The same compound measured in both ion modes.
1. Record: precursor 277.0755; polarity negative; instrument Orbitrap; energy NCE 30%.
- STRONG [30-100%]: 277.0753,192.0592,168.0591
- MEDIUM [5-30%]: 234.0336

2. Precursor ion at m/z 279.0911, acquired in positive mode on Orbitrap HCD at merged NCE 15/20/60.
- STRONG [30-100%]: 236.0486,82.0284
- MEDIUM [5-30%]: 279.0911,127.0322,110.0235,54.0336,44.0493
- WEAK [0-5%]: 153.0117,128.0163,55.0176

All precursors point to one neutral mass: 278.0828 from 277.0755 as [M-H]-; 278.0838 from 279.0911 as [M+H]+.
1. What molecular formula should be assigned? C12H14N4O2S
2. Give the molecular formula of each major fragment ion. from the [M+H]+ precursor, 236.0486 C10H10N3O2S+, 110.0235 C5H4NO2+, 82.0284 C4H4NO+, 54.0336 C3H4N+, 44.0493 C2H6N+
3. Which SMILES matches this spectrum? Cc1cc(C(=O)Nc2nc3c(s2)CN(C)CC3)on1
